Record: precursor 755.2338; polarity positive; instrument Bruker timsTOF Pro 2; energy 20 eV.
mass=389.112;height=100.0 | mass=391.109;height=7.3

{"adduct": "[2M+Na]+", "formula": "C18H20F2N2O2S", "precursor_ion": "C36H40F4N4NaO4S2+"}
